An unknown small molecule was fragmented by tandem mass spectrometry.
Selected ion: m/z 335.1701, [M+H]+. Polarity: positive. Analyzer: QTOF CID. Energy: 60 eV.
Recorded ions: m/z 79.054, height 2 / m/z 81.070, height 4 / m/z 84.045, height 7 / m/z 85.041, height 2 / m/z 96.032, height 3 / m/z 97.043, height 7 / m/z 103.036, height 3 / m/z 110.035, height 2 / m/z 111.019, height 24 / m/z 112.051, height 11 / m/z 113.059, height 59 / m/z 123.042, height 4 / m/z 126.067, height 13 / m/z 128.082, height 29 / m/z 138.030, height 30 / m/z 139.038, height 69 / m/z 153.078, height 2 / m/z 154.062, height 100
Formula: C14H21F3N4O2
Smiles: COc1cc(NC(=O)NC2CCCCC2CC(F)(F)F)nn1C
